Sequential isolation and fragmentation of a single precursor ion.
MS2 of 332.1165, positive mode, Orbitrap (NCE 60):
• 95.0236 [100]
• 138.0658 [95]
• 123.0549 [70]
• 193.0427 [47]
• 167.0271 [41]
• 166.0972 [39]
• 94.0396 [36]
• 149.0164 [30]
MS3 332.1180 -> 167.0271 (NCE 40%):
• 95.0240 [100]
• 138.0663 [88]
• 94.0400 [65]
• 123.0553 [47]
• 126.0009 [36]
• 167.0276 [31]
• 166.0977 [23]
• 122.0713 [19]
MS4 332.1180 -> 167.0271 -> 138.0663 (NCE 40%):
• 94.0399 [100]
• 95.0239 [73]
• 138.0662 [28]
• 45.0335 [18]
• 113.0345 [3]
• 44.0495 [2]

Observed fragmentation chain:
C15H18N5O2S+ -(C8H11N3O)-> C7H7N2OS+
State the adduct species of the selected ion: [M+H]+
Formula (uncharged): C15H17N5O2S
Putative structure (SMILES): O=C(NCCn1c(C)nc2sccc2c1=O)c1ccnn1CC
